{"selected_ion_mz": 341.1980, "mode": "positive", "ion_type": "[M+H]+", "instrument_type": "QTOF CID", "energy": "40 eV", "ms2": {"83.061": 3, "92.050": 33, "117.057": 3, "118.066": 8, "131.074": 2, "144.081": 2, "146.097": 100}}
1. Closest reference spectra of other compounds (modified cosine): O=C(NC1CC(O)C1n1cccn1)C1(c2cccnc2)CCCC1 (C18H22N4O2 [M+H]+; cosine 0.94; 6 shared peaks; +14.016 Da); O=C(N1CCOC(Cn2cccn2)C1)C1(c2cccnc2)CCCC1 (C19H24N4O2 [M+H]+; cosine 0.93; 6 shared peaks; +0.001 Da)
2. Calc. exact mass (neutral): 340.1899
3. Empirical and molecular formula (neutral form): C19H24N4O2
4. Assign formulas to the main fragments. 146.097 C10H12N+; 118.066 C8H8N+; 117.057 C8H7N+; 92.050 C6H6N+
5. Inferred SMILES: C(=O)(NC1CC(O)C1n1cc(C)cn1)C1(c2cccnc2)CCCC1
